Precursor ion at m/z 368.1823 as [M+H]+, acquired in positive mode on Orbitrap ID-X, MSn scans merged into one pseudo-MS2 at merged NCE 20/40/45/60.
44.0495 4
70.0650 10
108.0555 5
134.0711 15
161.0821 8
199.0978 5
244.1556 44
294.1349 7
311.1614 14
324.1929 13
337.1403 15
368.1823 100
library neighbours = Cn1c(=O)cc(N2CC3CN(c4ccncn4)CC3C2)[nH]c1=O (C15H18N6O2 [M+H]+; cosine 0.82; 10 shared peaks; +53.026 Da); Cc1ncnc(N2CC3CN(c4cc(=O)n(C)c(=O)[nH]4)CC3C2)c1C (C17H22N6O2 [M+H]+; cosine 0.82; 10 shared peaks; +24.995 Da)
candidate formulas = C23H23F2NO (+0.7 ppm), C18H21N7O2 (-1.8 ppm), C17H25N3O6 (+1.9 ppm), C18H23F6N (+4.2 ppm); 31 CHNOPSFCl formulas within 5 ppm
formula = C18H21N7O2
diagnostic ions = 70.0650 = pyrrolinium (proline/pyrrolidine immonium)
smiles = Cc1cc2c(N3CC4CN(c5cc(=O)n(C)c(=O)[nH]5)CC4C3)nccn2n1
